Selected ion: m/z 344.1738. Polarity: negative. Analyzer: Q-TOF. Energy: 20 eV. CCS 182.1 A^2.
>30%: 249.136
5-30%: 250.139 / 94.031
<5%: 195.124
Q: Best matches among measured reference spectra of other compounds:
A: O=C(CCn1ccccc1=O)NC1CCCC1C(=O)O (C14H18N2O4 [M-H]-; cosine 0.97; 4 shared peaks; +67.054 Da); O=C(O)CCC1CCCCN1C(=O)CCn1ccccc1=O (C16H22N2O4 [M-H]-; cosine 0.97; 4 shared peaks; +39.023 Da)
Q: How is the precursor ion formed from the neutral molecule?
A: [M-H]-
Q: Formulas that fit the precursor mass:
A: C11H29Cl2N7O (0.0 ppm), C17H23N5O3 (+2.9 ppm), C11H25F2N5O5 (-3.8 ppm), C10H28FN7OS2 (+8.7 ppm); 37 CHNOPSFCl formulas within 10 ppm
Q: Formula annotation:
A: C17H23N5O3
Q: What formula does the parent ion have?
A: C17H22N5O3-
Q: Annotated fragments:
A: 249.136 C12H17N4O2-; 94.031 C5H4NO-
Q: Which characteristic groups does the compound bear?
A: amide, pyridine, morpholine
Q: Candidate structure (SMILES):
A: CC(C)c1n[nH]c(C2CN(C(=O)CCn3ccccc3=O)CCO2)n1
Q: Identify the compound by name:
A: 1-(3-oxo-3-{2-[3-(propan-2-yl)-1H-1,2,4-triazol-5-yl]morpholin-4-yl}propyl)-1,2-dihydropyridin-2-one
